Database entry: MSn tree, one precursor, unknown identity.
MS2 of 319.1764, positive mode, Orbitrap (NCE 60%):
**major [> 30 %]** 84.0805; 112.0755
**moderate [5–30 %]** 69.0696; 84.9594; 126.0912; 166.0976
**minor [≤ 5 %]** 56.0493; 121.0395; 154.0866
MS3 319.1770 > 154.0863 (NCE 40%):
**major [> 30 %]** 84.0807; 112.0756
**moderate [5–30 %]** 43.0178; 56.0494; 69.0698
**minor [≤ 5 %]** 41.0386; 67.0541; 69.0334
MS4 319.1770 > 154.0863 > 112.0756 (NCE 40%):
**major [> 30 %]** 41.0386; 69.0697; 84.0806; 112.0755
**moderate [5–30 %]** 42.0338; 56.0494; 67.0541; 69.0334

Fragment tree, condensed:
C16H23N4O3+ -(C8H11N3O)-> C8H12NO2+ -(C2H2O)-> C6H10NO+
1. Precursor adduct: [M+H]+
2. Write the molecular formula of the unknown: C16H22N4O3
3. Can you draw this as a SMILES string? CC(=O)N1CCCC(C(=O)Nc2cc(C(=O)N(C)C)ccn2)C1
